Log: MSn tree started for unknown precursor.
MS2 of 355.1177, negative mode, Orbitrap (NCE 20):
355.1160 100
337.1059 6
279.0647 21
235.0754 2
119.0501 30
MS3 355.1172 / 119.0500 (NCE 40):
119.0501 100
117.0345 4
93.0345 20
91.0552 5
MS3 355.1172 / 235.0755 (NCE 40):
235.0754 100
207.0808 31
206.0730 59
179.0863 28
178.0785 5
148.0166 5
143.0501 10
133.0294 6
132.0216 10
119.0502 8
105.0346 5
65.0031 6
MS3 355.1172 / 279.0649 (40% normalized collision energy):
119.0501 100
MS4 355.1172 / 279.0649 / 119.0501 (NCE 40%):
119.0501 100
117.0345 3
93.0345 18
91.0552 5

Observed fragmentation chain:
C20H19O6-, minus C12H12O5 gives C8H7O-
C20H19O6-, minus C4H8O4 gives C16H11O2-
C20H19O6-, minus C3H8O2 gives C17H11O4-, minus C9H4O3 gives C8H7O-
PRECURSOR_TYPE: [M-H]-. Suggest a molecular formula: C20H20O6. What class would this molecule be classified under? Flavans. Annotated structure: CC(C)(O)C1Oc2cc3c(cc2C1O)C(=O)CC(c1ccc(O)cc1)O3.
